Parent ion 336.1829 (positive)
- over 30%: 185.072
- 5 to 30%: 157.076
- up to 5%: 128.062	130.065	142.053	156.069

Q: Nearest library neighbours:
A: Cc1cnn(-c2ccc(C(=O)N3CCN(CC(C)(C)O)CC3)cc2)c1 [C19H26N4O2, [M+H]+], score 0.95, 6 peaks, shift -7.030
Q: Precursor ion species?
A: [M+H]+
Q: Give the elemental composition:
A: C19H21N5O
Q: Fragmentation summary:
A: 185.072 C11H9N2O+, 157.076 C10H9N2+, 130.065 C9H8N+
Q: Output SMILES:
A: Cc1cnn(-c2ccc(C(=O)N3CCCC(n4cccn4)C3)cc2)c1
Q: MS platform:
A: Bruker timsTOF Pro 2
Q: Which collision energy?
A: 40 eV
Q: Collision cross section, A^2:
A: 182.6
